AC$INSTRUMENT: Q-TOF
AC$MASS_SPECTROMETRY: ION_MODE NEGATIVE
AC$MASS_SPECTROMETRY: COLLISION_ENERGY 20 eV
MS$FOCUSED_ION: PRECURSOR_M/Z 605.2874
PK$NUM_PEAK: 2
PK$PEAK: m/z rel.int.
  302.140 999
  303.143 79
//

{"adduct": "[2M-H]-", "formula": "C17H21NO4"}
